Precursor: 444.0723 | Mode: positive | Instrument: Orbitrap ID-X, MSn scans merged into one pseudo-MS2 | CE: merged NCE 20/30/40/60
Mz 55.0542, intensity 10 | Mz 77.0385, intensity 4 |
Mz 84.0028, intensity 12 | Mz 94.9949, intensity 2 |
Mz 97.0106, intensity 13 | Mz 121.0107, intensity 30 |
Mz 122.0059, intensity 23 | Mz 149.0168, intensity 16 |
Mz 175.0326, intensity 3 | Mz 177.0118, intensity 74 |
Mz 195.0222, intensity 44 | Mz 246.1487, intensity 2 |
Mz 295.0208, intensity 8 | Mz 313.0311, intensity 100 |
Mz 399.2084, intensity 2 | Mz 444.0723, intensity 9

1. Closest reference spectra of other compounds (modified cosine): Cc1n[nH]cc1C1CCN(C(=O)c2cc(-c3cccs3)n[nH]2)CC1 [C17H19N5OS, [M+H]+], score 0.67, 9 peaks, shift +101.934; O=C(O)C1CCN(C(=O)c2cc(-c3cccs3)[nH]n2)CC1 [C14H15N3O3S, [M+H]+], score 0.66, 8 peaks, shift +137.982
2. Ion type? [M+H]+
3. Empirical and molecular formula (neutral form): C17H21N3O5S3
4. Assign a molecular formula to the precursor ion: C17H22N3O5S3+
5. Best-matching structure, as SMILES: CN(C(=O)c1cc(-c2cccs2)n(C2CCS(=O)(=O)C2)n1)C1CCS(=O)(=O)C1
